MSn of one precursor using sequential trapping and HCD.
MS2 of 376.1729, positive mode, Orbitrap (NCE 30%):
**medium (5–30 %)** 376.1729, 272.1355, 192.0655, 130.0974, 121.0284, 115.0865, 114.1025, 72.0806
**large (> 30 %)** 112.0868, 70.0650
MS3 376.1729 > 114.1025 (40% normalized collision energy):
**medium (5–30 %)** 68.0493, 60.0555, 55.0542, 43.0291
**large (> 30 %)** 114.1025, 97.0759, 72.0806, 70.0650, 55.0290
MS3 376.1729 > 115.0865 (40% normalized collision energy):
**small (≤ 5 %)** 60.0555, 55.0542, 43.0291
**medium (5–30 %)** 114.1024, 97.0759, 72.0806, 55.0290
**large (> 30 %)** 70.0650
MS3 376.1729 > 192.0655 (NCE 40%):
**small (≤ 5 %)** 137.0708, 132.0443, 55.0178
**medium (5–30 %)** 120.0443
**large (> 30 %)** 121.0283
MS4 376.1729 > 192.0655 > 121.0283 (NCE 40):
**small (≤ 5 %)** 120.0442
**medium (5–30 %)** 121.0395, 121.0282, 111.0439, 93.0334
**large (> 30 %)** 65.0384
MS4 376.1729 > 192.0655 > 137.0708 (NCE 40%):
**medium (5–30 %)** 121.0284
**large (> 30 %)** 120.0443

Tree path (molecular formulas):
C16H22N7O4+ -(C11H10N4O4)-> C5H12N3+
C16H22N7O4+ -(C11H11N5O3)-> C5H11N2O+
Precursor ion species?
[M+H]+
From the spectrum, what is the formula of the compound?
C16H21N7O4
Structure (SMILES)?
c1cccc2nnn(CCC(=O)NC(CCCN=C(N)N)C(=O)O)c(=O)c12
